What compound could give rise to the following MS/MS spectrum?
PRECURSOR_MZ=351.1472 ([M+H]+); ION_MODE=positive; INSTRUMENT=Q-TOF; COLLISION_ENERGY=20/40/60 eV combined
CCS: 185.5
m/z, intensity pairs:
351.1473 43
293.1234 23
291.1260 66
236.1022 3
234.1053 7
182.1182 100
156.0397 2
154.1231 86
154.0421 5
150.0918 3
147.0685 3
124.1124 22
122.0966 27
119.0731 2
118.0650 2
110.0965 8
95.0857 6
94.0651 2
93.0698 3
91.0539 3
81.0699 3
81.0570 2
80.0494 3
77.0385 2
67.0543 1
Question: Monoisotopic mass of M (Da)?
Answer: 350.1397
Question: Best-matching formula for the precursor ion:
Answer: C18H24ClN2O3+
Question: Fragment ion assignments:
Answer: 291.1260 C16H20ClN2O+, 182.1182 C10H16NO2+, 154.1231 C9H16NO+, 124.1124 C8H14N+, 122.0966 C8H12N+
Question: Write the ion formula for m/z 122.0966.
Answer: C8H12N+
Question: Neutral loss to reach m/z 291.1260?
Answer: C2H4O2
Question: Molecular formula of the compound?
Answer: C18H23ClN2O3
Question: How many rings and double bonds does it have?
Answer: 8
Question: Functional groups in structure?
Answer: ester, amide, methoxy, tertiary amine, benzene ring, pyrrolidine, aryl chloride
Question: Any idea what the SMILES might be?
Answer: COC(=O)C1C2CCCC2CN1CC(=O)Nc1ccc(Cl)cc1C
